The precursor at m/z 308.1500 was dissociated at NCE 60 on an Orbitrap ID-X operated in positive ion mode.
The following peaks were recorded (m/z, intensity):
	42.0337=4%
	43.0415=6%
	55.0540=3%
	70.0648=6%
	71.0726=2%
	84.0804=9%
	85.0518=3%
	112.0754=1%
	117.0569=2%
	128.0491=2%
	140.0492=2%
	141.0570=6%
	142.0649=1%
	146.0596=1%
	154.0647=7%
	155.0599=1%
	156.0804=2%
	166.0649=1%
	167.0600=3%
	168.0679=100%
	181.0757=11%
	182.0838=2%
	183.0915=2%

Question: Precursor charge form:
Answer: [M+H]+
Question: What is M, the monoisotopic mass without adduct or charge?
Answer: 307.1433
Question: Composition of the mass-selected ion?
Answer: C17H18N5O+
Question: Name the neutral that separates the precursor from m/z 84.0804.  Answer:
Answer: C12H8N4O
Question: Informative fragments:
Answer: 70.0648 = pyrrolinium (proline/pyrrolidine immonium)
Question: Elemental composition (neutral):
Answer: C17H17N5O
Question: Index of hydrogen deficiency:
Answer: 12
Question: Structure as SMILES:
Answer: O=C(Cn1cc(-c2cnc3ccccc3c2)nn1)N1CCCC1
